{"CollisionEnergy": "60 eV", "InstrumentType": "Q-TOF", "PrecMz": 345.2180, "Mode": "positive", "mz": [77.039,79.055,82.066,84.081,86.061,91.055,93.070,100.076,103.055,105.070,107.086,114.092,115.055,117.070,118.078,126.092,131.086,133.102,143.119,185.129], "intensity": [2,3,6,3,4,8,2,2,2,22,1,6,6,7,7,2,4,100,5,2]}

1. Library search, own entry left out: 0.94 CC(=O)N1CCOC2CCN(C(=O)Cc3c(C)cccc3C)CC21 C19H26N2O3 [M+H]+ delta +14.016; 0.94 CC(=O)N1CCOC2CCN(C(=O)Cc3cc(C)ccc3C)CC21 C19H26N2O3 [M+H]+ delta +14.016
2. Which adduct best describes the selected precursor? [M+H]+
3. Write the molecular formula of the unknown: C20H28N2O3
4. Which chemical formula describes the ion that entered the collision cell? C20H29N2O3+
5. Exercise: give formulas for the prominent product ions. 133.102 C10H13+; 118.078 C9H10+; 117.070 C9H9+; 105.070 C8H9+; 91.055 C7H7+
6. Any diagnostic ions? 91.055 = benzyl/tropylium; 84.081 = tetrahydropyridinium (piperidine type)
7. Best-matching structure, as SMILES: C12CN(C(=O)Cc3c(C)cc(C)cc3C)CCC1OCCN2C(C)=O
